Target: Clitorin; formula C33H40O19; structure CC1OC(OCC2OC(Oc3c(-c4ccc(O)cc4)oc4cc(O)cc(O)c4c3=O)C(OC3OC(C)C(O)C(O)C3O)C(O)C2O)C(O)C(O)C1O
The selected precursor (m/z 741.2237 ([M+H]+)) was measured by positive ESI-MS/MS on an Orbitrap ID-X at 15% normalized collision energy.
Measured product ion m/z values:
<85.028, 4>, <129.054, 6>, <147.065, 4>, <239.092, 2>, <287.055, 100>, <293.124, 2>, <449.108, 14>
